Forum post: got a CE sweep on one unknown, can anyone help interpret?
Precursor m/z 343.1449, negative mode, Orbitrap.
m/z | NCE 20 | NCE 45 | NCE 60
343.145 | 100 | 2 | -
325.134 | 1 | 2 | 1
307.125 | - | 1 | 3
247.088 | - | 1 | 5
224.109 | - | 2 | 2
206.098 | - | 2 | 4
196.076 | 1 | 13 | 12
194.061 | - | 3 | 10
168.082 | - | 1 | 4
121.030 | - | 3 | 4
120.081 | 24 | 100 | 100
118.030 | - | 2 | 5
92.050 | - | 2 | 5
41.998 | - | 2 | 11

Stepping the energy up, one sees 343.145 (C22H19N2O2-) lose its lead to 120.081 (C8H10N-).
ADDUCT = [M-H]-
FRAGMENTS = 196.076 C13H10NO-; 194.061 C13H8NO-; 120.081 C8H10N-; 41.998 CNO-
FORMULA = C22H20N2O2
SMILES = Cc1cccc(C)c1NC(=O)c1ccccc1NC(=O)c1ccccc1
NAME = 2-benzamido-N-(2,6-dimethylphenyl)benzamide
